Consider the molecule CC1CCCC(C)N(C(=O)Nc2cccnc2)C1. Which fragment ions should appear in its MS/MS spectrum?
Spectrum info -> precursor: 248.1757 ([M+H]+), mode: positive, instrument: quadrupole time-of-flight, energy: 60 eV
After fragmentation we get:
strong (>30%): 121.0403
medium (5-30%): 78.0344 93.0452 94.0292
Collision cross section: 163.4
